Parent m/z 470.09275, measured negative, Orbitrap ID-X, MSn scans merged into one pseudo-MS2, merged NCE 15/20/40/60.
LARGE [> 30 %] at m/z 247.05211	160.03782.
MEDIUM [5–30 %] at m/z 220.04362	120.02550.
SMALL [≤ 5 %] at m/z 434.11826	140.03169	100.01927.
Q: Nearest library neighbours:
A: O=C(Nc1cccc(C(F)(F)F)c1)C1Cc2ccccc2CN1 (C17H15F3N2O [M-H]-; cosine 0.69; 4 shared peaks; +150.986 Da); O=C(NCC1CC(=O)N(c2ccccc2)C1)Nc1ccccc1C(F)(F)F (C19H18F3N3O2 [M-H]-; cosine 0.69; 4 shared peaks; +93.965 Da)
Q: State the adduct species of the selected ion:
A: [M+Cl]-
Q: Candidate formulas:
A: C27H13N7 (+0.2 ppm), C21H20F3N3O2S (+1.2 ppm), C18H21F4N3O3S (-1.4 ppm), C15H25N5O6S2 (-2.9 ppm), C21H23FNO6P (-3.1 ppm); 112 CHNOPSFCl formulas within 5 ppm
Q: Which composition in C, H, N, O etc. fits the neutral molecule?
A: C21H20F3N3O2S
Q: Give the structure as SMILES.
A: C1(=Nc2cccc(C(F)(F)F)c2)SC(CC(=O)Nc2cccc(C)c2)C(=O)N1CC
